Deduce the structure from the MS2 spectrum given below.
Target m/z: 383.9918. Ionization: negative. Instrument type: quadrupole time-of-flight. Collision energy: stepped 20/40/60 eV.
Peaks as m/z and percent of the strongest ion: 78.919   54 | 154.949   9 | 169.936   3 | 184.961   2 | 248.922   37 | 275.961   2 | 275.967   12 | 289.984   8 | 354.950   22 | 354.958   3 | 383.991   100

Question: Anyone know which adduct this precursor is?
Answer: [M-H]-
Question: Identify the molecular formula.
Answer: C15H16BrNO4S
Question: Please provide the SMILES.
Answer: CCOc1ccccc1NS(=O)(=O)c1ccc(Br)c(OC)c1
